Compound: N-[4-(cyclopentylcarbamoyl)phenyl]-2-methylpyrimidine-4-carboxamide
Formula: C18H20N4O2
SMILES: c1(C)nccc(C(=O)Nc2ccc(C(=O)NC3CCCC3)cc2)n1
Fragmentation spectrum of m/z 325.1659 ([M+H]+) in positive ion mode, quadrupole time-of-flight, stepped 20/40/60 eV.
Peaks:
dominant [above 30% of base peak]: m/z 93.045 [C5H5N2+]	146.024 [C8H4NO2+]	240.077 [C13H10N3O2+]	257.104 [C13H13N4O2+]	325.167 [C18H21N4O2+]
intermediate [5-30%]: m/z 90.034 [C6H4N+]	95.061 [C5H7N2+]	120.045 [C7H6NO+]	163.051 [C8H7N2O2+]	196.087 [C12H10N3+]	239.094 [C13H11N4O+]
